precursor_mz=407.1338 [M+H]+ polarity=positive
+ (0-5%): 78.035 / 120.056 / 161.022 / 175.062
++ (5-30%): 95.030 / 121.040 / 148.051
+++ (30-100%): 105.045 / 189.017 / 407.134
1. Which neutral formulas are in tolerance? C26H24Cl2 (+2.5 ppm), C18H25Cl2F5 (+2.9 ppm), C19H17F3N4O3 (+3.1 ppm), C17H25F2N2O3PS (-6.5 ppm), C11H25Cl2FN8OS (+7.9 ppm); 179 CHNOPSFCl formulas within 10 ppm
2. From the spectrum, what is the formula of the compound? C19H17F3N4O3
3. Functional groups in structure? amide; benzene ring; pyridine; trifluoromethyl
4. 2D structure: CC(C)C(NC(=O)c1ccc(OC(F)(F)F)cc1)c1nc(-c2ccncc2)no1
5. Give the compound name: N-{2-methyl-1-[3-(pyridin-4-yl)-1,2,4-oxadiazol-5-yl]propyl}-4-(trifluoromethoxy)benzamide
6. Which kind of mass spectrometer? Bruker timsTOF Pro 2
7. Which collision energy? 20/40/60 eV combined
8. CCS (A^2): 207.7
